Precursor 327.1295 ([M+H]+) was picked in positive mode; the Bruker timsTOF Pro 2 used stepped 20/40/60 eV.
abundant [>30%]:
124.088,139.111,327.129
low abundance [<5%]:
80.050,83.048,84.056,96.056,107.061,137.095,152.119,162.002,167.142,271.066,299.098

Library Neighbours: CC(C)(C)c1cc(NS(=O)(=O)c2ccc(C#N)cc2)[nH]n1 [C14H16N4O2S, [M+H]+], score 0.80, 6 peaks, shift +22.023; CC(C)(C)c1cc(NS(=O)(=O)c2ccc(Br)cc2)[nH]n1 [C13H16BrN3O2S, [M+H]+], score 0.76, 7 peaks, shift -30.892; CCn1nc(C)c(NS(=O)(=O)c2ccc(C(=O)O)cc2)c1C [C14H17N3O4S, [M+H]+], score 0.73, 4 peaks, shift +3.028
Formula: C14H19FN4O2S
Precursor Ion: C14H20FN4O2S+
Fragments: 152.119 C8H14N3+
Smiles: CCn1nc(C(C)(C)C)cc1NS(=O)(=O)c1cncc(F)c1
